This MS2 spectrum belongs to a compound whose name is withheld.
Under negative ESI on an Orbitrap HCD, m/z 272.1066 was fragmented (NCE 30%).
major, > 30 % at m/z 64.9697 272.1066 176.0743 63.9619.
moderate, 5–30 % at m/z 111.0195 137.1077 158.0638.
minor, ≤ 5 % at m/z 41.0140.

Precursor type [M-H]-; M(neutral) = 272.1066 + 1.0073 = 273.1139 Da.
Candidates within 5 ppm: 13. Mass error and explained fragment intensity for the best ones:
C12H12FN7 +0.2 ppm, 1%
C11H19N3O3S -3.1 ppm, 100%
C9H13F2N7O -4.0 ppm, 40%
No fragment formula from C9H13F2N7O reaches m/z 64.9697, yet C11H19N3O3S explains it as HO2S-.
Taking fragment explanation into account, C11H19N3O3S ranks highest (-3.1 ppm; RDBE 4).
Which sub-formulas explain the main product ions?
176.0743 C7H14NO2S-, loss of C4H4N2O
158.0638 C7H12NOS-, loss of C4H6N2O2
64.9697 HO2S-, loss of C11H17N3O
63.9619 O2S-, loss of C11H18N3O
Rough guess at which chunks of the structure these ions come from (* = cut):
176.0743 *S(=O)(=O)NC1CCCC1(C)C
The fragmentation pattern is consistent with Cc1onc(N)c1S(=O)(=O)NC1CCCC1(C)C, formula C11H19N3O3S.
